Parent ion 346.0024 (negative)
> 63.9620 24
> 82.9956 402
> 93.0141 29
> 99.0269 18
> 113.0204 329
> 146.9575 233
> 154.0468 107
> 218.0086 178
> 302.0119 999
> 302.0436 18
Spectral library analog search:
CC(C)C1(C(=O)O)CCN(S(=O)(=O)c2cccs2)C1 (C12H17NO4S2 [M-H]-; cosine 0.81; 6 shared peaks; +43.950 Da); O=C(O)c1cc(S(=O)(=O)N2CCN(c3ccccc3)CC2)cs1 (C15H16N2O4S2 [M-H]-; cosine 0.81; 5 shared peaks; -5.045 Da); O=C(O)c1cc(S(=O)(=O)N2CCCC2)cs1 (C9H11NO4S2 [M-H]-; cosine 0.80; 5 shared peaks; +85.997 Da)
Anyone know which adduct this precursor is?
[M-H]-
Possible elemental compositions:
C13H11F2NO4S2 (-0.2 ppm), C10H6N9O2PS (-1.7 ppm), C12H6F4N3O3P (+4.0 ppm); 55 CHNOPSFCl formulas within 5 ppm
Which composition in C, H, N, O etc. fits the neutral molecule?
C13H11F2NO4S2
Major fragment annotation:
302.0119 C12H10F2NO2S2-, 154.0468 C8H6F2N-, 146.9575 C4H3O2S2-, 113.0204 C6H3F2-, 82.9956 C4H3S-
Groups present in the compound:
carboxylic acid, sulfonamide, benzene ring, thiophene, aryl fluoride
Proposed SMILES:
O=S(=O)(NC(C)c1ccc(F)c(F)c1)c1ccsc1C(=O)O
Which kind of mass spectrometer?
Orbitrap ID-X
Energy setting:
NCE 15/20/60 merged
